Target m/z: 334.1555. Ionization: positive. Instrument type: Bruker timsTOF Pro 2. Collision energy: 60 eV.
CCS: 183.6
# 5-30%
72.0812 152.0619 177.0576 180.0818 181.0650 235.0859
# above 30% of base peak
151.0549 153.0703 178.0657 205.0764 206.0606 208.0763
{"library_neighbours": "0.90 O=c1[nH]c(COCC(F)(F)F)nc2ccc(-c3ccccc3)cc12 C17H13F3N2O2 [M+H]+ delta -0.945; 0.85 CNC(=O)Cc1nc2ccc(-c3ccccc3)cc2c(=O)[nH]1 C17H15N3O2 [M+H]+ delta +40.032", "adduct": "[M+H]+", "formula": "C20H19N3O2", "fragments": "235.0859 C15H11N2O+, 206.0606 C14H8NO+, 205.0764 C14H9N2+, 72.0812 C4H10N+", "smiles": "O=C(Cc1nc2ccc(-c3ccccc3)cc2c(=O)[nH]1)N1CCCC1", "name": "2-[2-oxo-2-(pyrrolidin-1-yl)ethyl]-6-phenyl-3,4-dihydroquinazolin-4-one"}
